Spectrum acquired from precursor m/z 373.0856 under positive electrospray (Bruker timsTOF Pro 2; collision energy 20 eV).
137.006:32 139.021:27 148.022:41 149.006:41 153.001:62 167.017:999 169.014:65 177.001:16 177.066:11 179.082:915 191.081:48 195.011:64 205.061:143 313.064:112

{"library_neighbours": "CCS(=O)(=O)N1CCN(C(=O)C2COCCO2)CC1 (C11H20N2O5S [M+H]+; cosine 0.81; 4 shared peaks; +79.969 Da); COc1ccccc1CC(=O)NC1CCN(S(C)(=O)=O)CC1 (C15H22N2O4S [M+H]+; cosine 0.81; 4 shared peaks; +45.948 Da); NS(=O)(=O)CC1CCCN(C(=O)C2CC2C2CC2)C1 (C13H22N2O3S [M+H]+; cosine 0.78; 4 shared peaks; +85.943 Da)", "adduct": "[M+H]+", "neutral_mass": "372.0780", "formula": "C18H16N2O5S", "fragments": "205.061 C10H9N2O3+, 179.082 C9H11N2O2+, 167.017 C8H7O2S+", "smiles": "c1c(-c2noc(CSc3ccccc3C(=O)O)n2)ccc(OC)c1OC"}
